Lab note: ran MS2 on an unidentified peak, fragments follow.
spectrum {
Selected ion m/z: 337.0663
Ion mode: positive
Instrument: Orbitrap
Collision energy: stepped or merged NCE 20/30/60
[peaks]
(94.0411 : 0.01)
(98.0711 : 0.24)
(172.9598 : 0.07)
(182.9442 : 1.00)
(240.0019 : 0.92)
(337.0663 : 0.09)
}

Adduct [M+H]+ -> M = 337.0663 - 1.0073 = 336.0590 Da
Elemental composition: C14H17BrN4O, +1.3 ppm, RDBE 8.
Product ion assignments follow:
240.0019 C10H11BrNO+, loss of C4H7N3
182.9442 C7H4BrO+, loss of C7H14N4
98.0711 C4H8N3+, loss of C10H10BrNO
Proposed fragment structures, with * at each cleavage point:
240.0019 *C(C)CNC(=O)c1cccc(Br)c1
182.9442 *C(=O)c1cccc(Br)c1
98.0711 *n1nc(C)nc1C
Hence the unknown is C(NC(=O)c1cccc(Br)c1)C(C)n1nc(C)nc1C, corresponding to C14H17BrN4O.
